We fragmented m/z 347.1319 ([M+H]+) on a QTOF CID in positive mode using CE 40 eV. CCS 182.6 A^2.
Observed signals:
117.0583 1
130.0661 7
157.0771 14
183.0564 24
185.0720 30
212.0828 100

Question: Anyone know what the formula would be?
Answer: C17H16F2N4O2
Question: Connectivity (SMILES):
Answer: O=C(CN1Cc2c(cnn2-c2ccccc2)C1=O)N1CC(C(F)F)C1
